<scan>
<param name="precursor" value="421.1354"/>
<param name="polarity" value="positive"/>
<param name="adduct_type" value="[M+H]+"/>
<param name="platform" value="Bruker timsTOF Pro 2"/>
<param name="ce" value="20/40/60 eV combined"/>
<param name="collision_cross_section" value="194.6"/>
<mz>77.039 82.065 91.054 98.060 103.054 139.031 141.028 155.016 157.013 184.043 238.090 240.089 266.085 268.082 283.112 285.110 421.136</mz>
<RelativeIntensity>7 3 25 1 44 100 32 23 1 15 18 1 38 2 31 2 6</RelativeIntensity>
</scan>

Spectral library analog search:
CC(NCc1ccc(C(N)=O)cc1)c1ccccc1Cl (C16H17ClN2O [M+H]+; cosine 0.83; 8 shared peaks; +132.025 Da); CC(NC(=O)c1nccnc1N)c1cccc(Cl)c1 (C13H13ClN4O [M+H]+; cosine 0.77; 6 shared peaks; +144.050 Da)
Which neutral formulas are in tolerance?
C21H25ClN2O3S (+1.6 ppm), C15H21FN4O9 (-2.7 ppm), C21H22ClFN2O4 (+6.9 ppm); 213 CHNOPSFCl formulas within 10 ppm
From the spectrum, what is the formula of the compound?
C21H25ClN2O3S
Which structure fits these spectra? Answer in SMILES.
Cc1ccc(S(=O)(=O)N2CCC(C(=O)NC(C)c3ccc(Cl)cc3)CC2)cc1
Name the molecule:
N-[1-(4-chlorophenyl)ethyl]-1-(4-methylbenzenesulfonyl)piperidine-4-carboxamide
